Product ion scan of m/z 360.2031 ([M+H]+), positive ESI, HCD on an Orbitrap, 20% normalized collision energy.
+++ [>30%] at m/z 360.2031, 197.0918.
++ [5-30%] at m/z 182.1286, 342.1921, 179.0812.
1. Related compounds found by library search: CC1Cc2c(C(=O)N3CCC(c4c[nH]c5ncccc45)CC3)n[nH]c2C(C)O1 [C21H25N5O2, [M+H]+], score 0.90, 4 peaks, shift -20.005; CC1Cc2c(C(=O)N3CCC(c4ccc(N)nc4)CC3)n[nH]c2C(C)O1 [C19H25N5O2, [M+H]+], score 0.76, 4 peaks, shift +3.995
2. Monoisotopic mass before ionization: 359.1957
3. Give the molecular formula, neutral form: C18H25N5O3
4. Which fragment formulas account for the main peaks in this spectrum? 342.1921 C18H24N5O2+; 182.1286 C9H16N3O+; 179.0812 C9H11N2O2+
5. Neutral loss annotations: H2O (water) to 342.1921
6. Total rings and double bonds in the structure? 9
7. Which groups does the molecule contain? amide; piperidine; pyrazole
8. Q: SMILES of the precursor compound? Cc1noc(C2(C)CCN(C(=O)c3n[nH]c4c3CC(C)OC4C)CC2)n1
